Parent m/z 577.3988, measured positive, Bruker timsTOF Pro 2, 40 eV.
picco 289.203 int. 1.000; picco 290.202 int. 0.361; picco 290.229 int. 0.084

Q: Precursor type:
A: [2M+H]+
Q: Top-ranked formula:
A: C16H24N4O
Q: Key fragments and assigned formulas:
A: 289.203 C16H25N4O+
Q: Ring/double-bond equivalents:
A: 7
